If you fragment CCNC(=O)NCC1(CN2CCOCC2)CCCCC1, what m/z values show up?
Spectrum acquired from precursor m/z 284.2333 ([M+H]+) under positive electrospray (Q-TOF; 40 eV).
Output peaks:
5–30 % at m/z 67.054	100.076	126.128	197.168.
> 30 % at m/z 88.076	109.101	196.170	239.176.
Ion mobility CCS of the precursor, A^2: 167.1
